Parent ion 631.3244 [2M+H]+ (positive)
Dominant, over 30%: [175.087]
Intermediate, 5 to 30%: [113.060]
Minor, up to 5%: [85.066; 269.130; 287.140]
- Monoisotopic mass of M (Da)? 315.1583
- Identify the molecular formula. C17H21N3O3
- Annotate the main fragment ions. 175.087 C10H11N2O+, 113.060 C6H9O2+, 85.066 C5H9O+
- Structural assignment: Cc1cnc(-c2cccc(NC(=O)C3(CN)CCCOC3)c2)o1
- Instrument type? Bruker timsTOF Pro 2
- CE: 60 eV
- Collision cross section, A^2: 257.1
